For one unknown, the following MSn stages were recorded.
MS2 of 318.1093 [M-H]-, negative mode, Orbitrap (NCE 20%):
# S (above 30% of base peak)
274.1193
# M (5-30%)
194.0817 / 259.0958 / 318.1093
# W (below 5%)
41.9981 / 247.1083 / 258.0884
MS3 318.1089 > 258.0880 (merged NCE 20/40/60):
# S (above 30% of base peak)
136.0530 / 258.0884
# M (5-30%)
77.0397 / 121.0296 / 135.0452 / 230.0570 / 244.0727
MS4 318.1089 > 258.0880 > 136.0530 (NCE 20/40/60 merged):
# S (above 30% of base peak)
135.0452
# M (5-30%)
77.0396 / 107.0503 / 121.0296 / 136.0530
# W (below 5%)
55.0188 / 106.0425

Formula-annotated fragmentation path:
C15H16N3O5- -(C2H4O2)-> C13H12N3O3- -(C5H4N3O)-> C8H8O2-
Formula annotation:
C15H17N3O5
Assigned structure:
COc1cc(C(=O)Nc2cnn(CC(=O)O)c2)cc(OC)c1C
